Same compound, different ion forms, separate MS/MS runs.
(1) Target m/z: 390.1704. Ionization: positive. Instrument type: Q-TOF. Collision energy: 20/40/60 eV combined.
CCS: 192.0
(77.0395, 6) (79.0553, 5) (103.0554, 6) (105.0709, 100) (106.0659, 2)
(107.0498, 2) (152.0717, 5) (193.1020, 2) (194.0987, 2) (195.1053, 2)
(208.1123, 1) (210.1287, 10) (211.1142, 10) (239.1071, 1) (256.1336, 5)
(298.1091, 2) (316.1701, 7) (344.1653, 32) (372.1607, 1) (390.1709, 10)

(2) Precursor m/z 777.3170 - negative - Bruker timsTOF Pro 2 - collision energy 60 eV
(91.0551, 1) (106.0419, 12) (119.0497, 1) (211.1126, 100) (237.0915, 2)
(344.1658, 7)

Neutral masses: 389.1631 from 390.1704 as [M+H]+; 389.1621 from 777.3170 as [2M-H]-.
Molecular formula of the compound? C24H23NO4. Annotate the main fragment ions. from the [M+H]+ precursor, 344.1653 C23H22NO2+, 316.1701 C22H22NO+, 211.1142 C15H15O+, 210.1287 C15H16N+, 105.0709 C8H9+. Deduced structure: Cc1cccc(COc2cccc(CC(=O)Nc3cccc(CC(=O)O)c3)c2)c1.
